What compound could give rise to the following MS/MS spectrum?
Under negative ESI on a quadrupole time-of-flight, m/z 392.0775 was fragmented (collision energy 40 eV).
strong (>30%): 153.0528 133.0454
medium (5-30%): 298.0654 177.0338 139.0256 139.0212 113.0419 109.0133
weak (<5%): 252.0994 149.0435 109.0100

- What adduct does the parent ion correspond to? [M-H]-
- Which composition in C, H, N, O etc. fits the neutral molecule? C19H17F2NO4S
- Best-matching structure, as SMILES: O=C(O)C1CN(C(=O)c2cc3c(s2)CCOC3)CC1c1ccc(F)cc1F
